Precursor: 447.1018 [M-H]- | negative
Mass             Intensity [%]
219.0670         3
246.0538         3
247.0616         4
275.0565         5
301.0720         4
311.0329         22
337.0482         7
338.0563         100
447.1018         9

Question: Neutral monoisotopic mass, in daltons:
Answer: 448.1102
Question: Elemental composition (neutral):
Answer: C24H18ClFN4O2
Question: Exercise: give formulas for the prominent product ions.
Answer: 338.0563 C17H11ClN4O2-; 337.0482 C17H10ClN4O2-; 311.0329 C15H8ClN4O2-; 275.0565 C15H7N4O2-; 247.0616 C14H7N4O-
Question: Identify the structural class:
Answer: Diazanaphthalenes / Benzodiazines
Question: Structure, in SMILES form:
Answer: C=CC(=O)Nc1ccc2ncnc(Nc3ccc(OCc4cccc(F)c4)c(Cl)c3)c2c1
Question: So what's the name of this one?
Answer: Allitinib
Question: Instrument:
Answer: Orbitrap ID-X
Question: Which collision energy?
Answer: merged NCE 15/20/60
